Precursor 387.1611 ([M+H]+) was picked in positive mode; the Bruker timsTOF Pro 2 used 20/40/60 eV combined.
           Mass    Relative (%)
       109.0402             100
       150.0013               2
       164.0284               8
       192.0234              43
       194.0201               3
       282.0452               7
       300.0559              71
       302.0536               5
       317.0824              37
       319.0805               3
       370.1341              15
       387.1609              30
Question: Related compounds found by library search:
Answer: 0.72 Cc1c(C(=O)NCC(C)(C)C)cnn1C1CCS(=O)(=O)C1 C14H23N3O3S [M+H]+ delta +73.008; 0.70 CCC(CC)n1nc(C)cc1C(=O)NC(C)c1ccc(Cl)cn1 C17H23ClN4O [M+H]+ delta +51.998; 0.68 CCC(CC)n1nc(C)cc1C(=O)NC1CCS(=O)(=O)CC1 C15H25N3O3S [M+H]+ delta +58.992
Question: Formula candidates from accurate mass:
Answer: C18H22N6O2S (+3.4 ppm), C14H25ClF6N2O (-5.5 ppm), C16H28F2O6S (-9.4 ppm); 115 CHNOPSFCl formulas within 10 ppm
Question: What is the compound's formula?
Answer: C18H22N6O2S
Question: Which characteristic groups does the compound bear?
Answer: amide; pyrazole; thiazole
Question: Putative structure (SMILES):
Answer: CCC(CC)n1nc(C)cc1C(=O)Nc1nc(-c2c[nH]c(C(N)=O)c2)cs1
Question: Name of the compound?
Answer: N-[4-(5-carbamoyl-1H-pyrrol-3-yl)-1,3-thiazol-2-yl]-3-methyl-1-(pentan-3-yl)-1H-pyrazole-5-carboxamide
